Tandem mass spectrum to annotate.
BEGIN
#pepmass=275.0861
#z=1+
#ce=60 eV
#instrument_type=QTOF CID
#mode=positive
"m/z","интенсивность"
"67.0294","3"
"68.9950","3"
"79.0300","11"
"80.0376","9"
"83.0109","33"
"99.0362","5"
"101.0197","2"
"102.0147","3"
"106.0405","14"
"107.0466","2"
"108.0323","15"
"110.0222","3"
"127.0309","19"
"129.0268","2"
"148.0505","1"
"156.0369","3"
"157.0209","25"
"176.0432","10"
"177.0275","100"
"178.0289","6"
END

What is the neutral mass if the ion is [M+H]+? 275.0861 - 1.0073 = 274.0788 Da.
Only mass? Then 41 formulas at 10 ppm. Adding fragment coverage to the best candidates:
C9H9F3N6O -0.6 ppm, 100%
C12H8F2N6 +3.5 ppm, 86%
C11H18N2O2S2 -7.8 ppm, 92%
Peak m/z 68.9950 is consistent with CF3+, a subformula of C9H9F3N6O but not of C11H18N2O2S2.
Record: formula C9H9F3N6O; mass accuracy -0.6 ppm; RDBE 7; chosen by fragment support.
Assigned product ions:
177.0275 C6H4F3N2O+, loss of C3H6N4
176.0432 C6H5F3N3+, loss of C3H5N3O
157.0209 C6H3F2N2O+, loss of C3H7FN4
106.0405 C5H4N3+, loss of C4H6F3N3O
83.0109 C2H2F3+, loss of C7H8N6O
Formula C9H9F3N6O - structure O=C(NCc1c[nH]nn1)c1ccn(CC(F)(F)F)n1.
